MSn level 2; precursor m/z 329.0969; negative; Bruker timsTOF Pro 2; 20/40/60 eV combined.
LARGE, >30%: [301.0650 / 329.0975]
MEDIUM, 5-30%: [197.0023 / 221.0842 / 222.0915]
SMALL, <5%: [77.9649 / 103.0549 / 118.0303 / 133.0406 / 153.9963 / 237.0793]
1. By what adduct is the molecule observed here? [M-H]-
2. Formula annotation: C17H18N2O3S
3. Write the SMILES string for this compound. NS(=O)(=O)c1ccc(NC(=O)c2ccc(C3CCC3)cc2)cc1
